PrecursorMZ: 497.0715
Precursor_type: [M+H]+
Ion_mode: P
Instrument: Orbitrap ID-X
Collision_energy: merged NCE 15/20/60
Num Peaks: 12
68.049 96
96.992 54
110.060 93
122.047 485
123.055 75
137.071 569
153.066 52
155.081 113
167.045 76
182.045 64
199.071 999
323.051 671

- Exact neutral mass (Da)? 496.0646
- Elemental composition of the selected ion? C15H19F2N6O7S2+
- What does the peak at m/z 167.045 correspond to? C7H7N2O3+
- State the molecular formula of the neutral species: C15H18F2N6O7S2
- Total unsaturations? 9
- Compound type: Organic acids and derivatives > Carboxylic acids and derivatives > Amino acids, peptides, and analogues
- Candidate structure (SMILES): COC1(NC(=O)CSC(F)F)C(=O)N2C(C(=O)O)=C(CSc3nnnn3CCO)COC21
- Which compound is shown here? Flomoxef
